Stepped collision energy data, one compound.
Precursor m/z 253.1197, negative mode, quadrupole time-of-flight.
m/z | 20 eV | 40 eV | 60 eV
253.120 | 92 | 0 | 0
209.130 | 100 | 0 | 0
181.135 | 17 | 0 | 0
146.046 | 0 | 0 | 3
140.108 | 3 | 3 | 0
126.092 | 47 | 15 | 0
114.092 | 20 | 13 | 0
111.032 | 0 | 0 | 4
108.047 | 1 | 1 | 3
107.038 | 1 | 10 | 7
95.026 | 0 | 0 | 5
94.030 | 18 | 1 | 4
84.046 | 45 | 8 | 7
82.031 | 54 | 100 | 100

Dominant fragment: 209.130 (C11H17N2O2-) at low energy, 82.031 (C4H4NO-) at high energy.
Ion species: [M-H]-. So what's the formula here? C12H18N2O4. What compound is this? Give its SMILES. Cc1ncoc1C(=O)N(CC(=O)O)CC(C)(C)C.
